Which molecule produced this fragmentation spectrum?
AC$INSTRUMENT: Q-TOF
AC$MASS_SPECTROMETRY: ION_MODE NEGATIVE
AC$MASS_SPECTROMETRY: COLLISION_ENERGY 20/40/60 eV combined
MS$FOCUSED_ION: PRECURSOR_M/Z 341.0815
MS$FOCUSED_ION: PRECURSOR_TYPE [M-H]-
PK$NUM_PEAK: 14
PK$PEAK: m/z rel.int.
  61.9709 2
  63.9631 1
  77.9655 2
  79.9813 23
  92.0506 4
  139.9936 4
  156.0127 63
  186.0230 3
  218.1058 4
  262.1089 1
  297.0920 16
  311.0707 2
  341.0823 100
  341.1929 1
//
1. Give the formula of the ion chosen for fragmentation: C14H17N2O6S-
2. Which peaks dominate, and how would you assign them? 297.0920 C13H17N2O4S-, 156.0127 C6H6NO2S-, 79.9813 H2NO2S-
3. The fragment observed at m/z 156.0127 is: C6H6NO2S-
4. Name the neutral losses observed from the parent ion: CO2 (carbon dioxide) to 297.0920
5. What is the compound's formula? C14H18N2O6S
6. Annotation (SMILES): COc1ccc(S(N)(=O)=O)cc1C(=O)N1CCC(C)(C(=O)O)C1
